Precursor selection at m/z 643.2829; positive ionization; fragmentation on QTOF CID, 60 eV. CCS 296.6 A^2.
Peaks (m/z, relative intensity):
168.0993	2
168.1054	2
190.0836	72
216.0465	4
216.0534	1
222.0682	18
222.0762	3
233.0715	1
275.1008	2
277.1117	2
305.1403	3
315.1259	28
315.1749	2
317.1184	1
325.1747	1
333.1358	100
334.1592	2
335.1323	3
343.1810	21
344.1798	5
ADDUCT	[2M+Na]+
FORMULA	C14H22N4O2S
PRECURSOR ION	C28H44N8NaO4S2+
SMILES	CCC(=O)N1CCCCC1C(=O)Nc1nnc(C(C)C)s1
